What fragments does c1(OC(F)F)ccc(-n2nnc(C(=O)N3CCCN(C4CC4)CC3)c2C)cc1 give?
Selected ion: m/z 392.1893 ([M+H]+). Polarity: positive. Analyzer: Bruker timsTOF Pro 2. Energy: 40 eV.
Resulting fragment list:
mz,intensity,formula
224.0525,100,
226.0683,79,
184.0573,50,
196.0575,29,
176.0715,24,
139.0874,22,
321.1176,14,C15H15F2N4O2+
159.0684,11,
293.1108,8,
227.0767,8,
224.0889,8,
392.1906,7,C19H24F2N5O2+
158.0604,7,
139.1238,6,C8H15N2+
98.0974,6,C6H12N+
157.0524,6,
174.0558,5,
146.0604,5,
210.0743,5,
96.0817,5,C6H10N+
